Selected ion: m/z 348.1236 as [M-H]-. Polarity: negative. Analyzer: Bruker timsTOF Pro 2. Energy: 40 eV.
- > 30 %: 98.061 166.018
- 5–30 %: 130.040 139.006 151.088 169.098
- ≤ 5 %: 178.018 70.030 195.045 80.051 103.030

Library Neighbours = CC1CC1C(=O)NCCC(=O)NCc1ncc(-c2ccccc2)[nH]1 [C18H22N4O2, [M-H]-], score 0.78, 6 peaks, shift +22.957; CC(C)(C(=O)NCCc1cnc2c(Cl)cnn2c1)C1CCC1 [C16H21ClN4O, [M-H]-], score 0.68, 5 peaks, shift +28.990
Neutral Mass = 349.1306
Candidate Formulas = C16H20ClN5O2 (+0.9 ppm), C21H19NO4 (-1.5 ppm), C15H28NO2PS2 (+2.8 ppm), C10H20F4N5O2P (+5.2 ppm), C15H25FNO3PS (+9.2 ppm); 70 CHNOPSFCl formulas within 10 ppm
Formula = C16H20ClN5O2
Smiles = O=C(CCNC(=O)C1CCC1)NCCc1cnc2c(Cl)cnn2c1
